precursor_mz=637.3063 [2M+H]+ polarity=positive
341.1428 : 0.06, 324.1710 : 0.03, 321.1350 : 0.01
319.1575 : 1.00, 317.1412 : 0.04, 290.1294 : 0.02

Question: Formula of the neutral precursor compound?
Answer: C16H19FN4O2
Question: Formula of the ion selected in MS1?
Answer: C32H39F2N8O4+
Question: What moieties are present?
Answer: amide; benzene ring; pyrazole
Question: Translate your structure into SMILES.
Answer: CCNC(=O)c1ccc(C)c(NC(=O)c2cnn(CCF)c2)c1
Question: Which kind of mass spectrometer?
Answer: Bruker timsTOF Pro 2
Question: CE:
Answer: 20 eV
Question: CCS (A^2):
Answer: 243.8
